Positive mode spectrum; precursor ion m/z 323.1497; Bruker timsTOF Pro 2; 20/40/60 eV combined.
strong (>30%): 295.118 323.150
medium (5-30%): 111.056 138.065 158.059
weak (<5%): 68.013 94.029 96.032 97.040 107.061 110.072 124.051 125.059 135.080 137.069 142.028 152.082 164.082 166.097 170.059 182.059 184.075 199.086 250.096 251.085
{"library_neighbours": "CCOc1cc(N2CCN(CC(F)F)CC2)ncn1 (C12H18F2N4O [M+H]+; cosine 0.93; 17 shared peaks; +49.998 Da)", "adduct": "[M+H]+", "candidate_formulas": "C18H26OS2 (-0.3 ppm), C13H18F4N4O (+2.3 ppm), C12H23ClN4O4 (+5.1 ppm); 37 CHNOPSFCl formulas within 10 ppm", "formula": "C13H18F4N4O", "fragments": "295.118 C11H15F4N4O+, 164.082 C8H10N3O+, 158.059 C5H8F4N+, 142.028 C4H4F4N+, 138.065 C6H8N3O+, 124.051 C5H6N3O+, 111.056 C5H7N2O+, 94.029 C5H4NO+", "neutral_losses": "C2H4 (ethylene) to 295.118", "groups": "tertiary amine; piperazine; pyrimidine", "smiles": "CCOc1cc(N2CCN(CC(F)(F)C(F)F)CC2)ncn1"}
